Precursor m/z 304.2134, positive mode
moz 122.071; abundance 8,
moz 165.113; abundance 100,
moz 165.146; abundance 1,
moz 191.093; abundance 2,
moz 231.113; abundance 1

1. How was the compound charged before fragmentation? [M+H]+
2. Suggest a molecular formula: C16H25N5O
3. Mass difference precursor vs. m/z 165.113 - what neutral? C8H13NO
4. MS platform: Orbitrap ID-X
5. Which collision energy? 20% (normalized)
